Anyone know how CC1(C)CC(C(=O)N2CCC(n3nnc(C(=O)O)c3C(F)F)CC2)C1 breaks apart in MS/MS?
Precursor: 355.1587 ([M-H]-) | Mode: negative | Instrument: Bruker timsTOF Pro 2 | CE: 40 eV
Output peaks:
# intense, above 30% of base peak
126.093 / 124.058 / 104.051 / 144.063
# moderate, 5-30%
133.076 / 187.087 / 75.006 / 179.118 / 106.067 / 92.052 / 69.003
# faint, below 5%
160.076 / 216.138 / 179.123 / 116.049 / 177.102
